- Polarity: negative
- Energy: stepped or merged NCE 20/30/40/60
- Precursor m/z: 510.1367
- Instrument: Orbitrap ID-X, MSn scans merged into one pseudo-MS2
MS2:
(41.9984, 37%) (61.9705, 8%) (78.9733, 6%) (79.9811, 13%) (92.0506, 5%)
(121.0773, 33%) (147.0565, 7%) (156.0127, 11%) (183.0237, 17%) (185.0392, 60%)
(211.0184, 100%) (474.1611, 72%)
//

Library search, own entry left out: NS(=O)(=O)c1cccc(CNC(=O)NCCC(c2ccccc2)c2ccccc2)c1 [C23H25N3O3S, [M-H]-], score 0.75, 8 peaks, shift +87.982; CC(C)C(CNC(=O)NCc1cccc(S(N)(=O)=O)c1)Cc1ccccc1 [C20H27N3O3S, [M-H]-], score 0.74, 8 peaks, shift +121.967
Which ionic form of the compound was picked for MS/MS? [M+Cl]-
Formula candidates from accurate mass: C25H25N5O3S (-1.1 ppm), C23H19F2N9O (-1.6 ppm), C20H25F4N5O2S (+1.7 ppm), C22H27Cl2N7O (+4.0 ppm), C17H26FN7O6S (+5.0 ppm); 133 CHNOPSFCl formulas within 5 ppm
Formula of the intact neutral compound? C25H25N5O3S
Candidate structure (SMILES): NS(=O)(=O)c1cccc(CNC(=O)NCc2cn(Cc3ccccc3)nc2-c2ccccc2)c1
